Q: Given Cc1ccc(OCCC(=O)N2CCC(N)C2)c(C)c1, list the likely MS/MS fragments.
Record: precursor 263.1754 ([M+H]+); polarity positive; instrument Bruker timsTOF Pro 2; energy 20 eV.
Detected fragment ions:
DOMINANT, >30% | 141.1027 263.1759
INTERMEDIATE, 5-30% | 87.0921 135.0810 177.0919
MINOR, <5% | 70.0660 85.0400 113.0714
